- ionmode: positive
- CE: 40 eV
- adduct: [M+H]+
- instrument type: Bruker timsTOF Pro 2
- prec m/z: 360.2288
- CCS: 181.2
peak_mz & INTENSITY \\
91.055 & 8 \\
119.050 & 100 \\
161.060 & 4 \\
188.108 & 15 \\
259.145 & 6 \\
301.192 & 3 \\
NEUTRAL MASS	359.2209
CANDIDATE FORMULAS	C17H30FN3O4 (-1.4 ppm), C11H31FN7O3P (+1.4 ppm), C20H29N3O3 (+1.8 ppm), C13H26FN9O2 (+6.1 ppm); 28 CHNOPSFCl formulas within 10 ppm
FORMULA	C20H29N3O3
FRAGMENTS	188.108 C12H14NO+, 119.050 C8H7O+, 91.055 C7H7+
GROUPS	amide; methoxy; tertiary amine; benzene ring; pyrrolidine
NAME	2-(methoxymethyl)-N-methyl-1-{3-[(pyrrolidin-1-yl)methyl]benzoyl}pyrrolidine-2-carboxamide
SMILES	CNC(=O)C1(COC)CCCN1C(=O)c1cccc(CN2CCCC2)c1
